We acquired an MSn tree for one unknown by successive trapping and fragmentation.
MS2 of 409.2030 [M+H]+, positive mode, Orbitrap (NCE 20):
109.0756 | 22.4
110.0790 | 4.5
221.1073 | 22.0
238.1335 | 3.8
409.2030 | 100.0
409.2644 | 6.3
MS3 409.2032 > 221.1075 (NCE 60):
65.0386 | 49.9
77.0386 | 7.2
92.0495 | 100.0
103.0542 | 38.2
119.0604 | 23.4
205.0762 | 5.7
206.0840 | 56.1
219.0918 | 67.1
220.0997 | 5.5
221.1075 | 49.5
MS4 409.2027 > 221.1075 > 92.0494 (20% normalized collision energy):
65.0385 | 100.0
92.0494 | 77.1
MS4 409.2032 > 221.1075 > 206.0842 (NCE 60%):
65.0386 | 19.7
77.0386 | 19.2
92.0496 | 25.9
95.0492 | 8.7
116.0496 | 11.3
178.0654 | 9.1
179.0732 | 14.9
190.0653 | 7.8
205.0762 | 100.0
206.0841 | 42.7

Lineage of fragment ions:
C26H25N4O+ -(C11H12N2O)-> C15H13N2+ -(CH3)-> C14H10N2+
formula	C26H24N4O
smiles	c1cc2ccccc2n1CCC(=O)NC(Cc1ccccc1)c1nc2ccccc2[nH]1
